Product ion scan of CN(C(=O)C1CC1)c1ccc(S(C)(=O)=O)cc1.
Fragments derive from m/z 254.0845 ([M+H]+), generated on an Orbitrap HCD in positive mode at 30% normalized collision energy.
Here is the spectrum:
#m/z, интенсивность, отнесение
55.0540, 2, 
69.0331, 28, C4H5O+
107.0726, 15, C7H9N+
122.0597, 14, 
132.0806, 4, C9H10N+
146.0599, 4, C9H8NO+
147.0676, 100, C9H9NO+
160.0754, 4, C10H10NO+
175.0992, 14, C11H13NO+
184.0426, 9, C8H10NO2S+
185.0505, 2, C8H11NO2S+
212.0378, 49, C9H10NO3S+
226.0896, 3, C11H16NO2S+
254.0850, 13, C12H16NO3S+
